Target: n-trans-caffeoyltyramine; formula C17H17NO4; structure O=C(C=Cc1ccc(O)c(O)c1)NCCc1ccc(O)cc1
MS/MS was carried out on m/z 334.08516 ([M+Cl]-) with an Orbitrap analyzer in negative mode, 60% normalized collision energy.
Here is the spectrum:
107.04961:5.4 135.04440:100.0 136.07605:9.4 148.05220:19.5 161.02353:7.7 178.05006:18.7 190.05003:5.7 298.10760:11.8.
